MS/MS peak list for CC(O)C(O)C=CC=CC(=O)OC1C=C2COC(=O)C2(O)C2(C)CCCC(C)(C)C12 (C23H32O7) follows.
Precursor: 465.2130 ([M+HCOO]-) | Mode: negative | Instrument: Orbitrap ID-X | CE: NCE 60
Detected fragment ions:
44.998 : 1000 "CHO2-", 81.034 : 113 "C5H5O-", 83.050 : 85 "C5H7O-", 109.029 : 61 "C6H5O2-", 153.055 : 21 "C8H9O3-"
